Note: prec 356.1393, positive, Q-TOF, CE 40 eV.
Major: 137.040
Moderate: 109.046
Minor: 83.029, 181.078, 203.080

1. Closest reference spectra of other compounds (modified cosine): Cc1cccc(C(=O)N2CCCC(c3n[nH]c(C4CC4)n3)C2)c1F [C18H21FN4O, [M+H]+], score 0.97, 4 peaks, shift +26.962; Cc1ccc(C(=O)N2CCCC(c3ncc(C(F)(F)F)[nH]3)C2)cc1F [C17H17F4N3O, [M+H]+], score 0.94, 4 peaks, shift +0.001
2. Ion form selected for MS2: [M+H]+
3. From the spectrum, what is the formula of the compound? C17H17F4N3O
4. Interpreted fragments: 137.040 C8H6FO+
5. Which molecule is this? 1-(2-fluoro-5-methylbenzoyl)-3-[5-(trifluoromethyl)-1H-imidazol-2-yl]piperidine
6. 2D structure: Cc1ccc(F)c(C(=O)N2CCCC(c3ncc(C(F)(F)F)[nH]3)C2)c1
